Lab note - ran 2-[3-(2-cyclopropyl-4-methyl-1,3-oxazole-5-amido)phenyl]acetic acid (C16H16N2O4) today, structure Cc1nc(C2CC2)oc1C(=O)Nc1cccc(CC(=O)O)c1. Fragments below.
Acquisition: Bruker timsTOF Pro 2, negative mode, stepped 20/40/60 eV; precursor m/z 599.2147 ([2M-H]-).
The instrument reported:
- strong: 255.1149,299.1041
- medium: 122.0617,132.0458
Ion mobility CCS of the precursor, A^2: 234.7
